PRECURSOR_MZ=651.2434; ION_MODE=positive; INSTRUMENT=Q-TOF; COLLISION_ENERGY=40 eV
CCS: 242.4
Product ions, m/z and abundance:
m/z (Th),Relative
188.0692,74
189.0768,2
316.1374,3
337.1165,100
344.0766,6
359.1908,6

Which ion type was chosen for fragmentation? [2M+Na]+
What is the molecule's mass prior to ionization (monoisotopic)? 314.1267
What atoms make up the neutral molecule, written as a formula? C17H18N2O4
Parent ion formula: C34H36N4NaO8+
Formula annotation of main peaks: 337.1165 C17H18N2NaO4+
Proposed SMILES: c1ccc(C(=O)N2CCc3occc3C2C(=O)O)nc1C(C)C
Compound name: 5-[6-(propan-2-yl)pyridine-2-carbonyl]-4H,5H,6H,7H-furo[3,2-c]pyridine-4-carboxylic acid
